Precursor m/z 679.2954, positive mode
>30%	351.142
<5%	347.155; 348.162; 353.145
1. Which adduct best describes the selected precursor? [2M+Na]+
2. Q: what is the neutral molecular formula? C17H20N4O3
3. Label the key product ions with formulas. 351.142 C17H20N4NaO3+
4. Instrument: Bruker timsTOF Pro 2
5. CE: 20/40/60 eV combined
6. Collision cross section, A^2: 250.8
